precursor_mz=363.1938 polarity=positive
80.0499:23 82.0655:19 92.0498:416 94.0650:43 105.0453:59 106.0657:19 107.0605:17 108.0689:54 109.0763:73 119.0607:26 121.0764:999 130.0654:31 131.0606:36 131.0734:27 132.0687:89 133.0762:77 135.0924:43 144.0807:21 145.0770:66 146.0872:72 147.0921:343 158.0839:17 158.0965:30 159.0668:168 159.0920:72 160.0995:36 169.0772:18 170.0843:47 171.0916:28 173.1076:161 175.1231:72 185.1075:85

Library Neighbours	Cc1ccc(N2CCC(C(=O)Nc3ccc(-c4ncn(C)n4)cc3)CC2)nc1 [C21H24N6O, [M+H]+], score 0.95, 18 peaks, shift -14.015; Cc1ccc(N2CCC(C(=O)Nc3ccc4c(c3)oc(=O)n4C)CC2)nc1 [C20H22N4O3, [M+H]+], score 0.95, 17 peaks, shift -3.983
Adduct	[M+H]+
Formula	C20H22N6O
Precursor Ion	C20H23N6O+
Fragments	185.1075 C12H13N2+; 173.1076 C11H13N2+; 159.0668 C8H7N4+; 147.0921 C9H11N2+; 133.0762 C8H9N2+; 132.0687 C8H8N2+; 121.0764 C7H9N2+; 92.0498 C6H6N+
Smiles	Cc1ccc(N2CCC(C(=O)Nc3ccc(-n4nccn4)cc3)CC2)nc1
Name	1-(5-methylpyridin-2-yl)-N-[4-(2H-1,2,3-triazol-2-yl)phenyl]piperidine-4-carboxamide
Instrument	Bruker timsTOF Pro 2
Collision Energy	60 eV
Ccs	193.0
